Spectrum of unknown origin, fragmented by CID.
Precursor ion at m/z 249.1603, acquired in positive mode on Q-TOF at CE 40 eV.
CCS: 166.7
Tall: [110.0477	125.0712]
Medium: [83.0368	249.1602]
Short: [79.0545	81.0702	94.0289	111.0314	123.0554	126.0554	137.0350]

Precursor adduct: [M+H]+
Assigned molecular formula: C14H20N2O2
Identify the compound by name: 3-cyclopentyl-N-(4-methoxypyridin-3-yl)propanamide
Which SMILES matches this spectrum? O(C)c1ccncc1NC(=O)CCC1CCCC1
